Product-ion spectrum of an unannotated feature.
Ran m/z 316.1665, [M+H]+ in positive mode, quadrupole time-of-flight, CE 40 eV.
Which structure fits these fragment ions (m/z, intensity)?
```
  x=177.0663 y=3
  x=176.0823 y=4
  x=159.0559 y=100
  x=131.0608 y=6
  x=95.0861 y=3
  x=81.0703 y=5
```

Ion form [M+H]+; neutral M computed as 316.1665 - 1.0073 = 315.1592.
Accurate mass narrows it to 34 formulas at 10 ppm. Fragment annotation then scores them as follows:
C15H26NO4P -2.3 ppm, 100%
C16H26ClNO3 -2.8 ppm, 100%
C17H21N3O3 +3.0 ppm, 100%
C10H18FN9O2 +7.9 ppm, 100%
Candidate C17H21N3O3 preferred (+3.0 ppm, RDBE 9); candidates such as C15H26NO4P achieve the same coverage only with more heteroatom kinds.
Working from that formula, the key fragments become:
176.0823 C9H10N3O+, loss of C8H12O2
159.0559 C9H7N2O+, loss of C8H15NO2
131.0608 C8H7N2+, loss of C9H15NO3
95.0861 C7H11+, loss of C10H11N3O3
81.0703 C6H9+, loss of C11H13N3O3
Assign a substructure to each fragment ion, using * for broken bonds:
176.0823 *NC(=O)c1cn2ccc(C)cc2n1
159.0559 *C(=O)c1cn2ccc(C)cc2n1
131.0608 *c1cn2ccc(C)cc2n1
95.0861 *CC1(*)CCCCC1
In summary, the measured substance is Cc1ccn2cc(C(=O)NC3(CC(=O)O)CCCCC3)nc2c1, of composition C17H21N3O3.
